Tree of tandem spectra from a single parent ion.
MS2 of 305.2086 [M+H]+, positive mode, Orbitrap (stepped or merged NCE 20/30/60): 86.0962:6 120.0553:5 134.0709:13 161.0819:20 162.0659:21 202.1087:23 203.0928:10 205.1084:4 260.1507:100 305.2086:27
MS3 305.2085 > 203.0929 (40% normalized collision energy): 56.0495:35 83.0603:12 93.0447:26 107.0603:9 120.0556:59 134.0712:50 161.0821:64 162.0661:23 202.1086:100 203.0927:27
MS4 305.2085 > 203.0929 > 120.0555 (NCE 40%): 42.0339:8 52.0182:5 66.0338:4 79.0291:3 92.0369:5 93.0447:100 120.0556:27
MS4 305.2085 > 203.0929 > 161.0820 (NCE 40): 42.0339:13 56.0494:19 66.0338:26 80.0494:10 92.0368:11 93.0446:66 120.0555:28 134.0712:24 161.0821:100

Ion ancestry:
C15H25N6O+ -(C5H14N2)-> C10H11N4O+ -(C4H5NO)-> C6H6N3+
C15H25N6O+ -(C5H14N2)-> C10H11N4O+ -(C2H2O)-> C8H9N4+
{"formula": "C15H24N6O", "smiles": "C(C)(CN(C)C)NC(=O)c1c(C)nn(C)c1-n1ccnc1C"}
